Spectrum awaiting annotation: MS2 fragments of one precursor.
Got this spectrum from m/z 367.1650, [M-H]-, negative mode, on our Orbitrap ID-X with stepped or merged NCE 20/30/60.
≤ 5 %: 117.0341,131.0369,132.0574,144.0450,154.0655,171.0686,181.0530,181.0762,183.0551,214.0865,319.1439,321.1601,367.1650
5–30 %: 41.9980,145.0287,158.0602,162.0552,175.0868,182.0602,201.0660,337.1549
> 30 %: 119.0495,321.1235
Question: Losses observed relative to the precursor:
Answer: CH2O (formaldehyde) to 337.1549
Question: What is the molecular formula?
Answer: C21H24N2O4
Question: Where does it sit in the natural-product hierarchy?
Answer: Alkaloids > Tryptophan alkaloids > Corynanthe type
Question: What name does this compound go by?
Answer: 19Z-16-epi-Voacarpine
Question: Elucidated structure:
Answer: CC=C1CN2C3Cc4c([nH]c5ccccc45)C2(O)CC1C3(CO)C(=O)OC
Question: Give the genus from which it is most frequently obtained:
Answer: Gelsemium
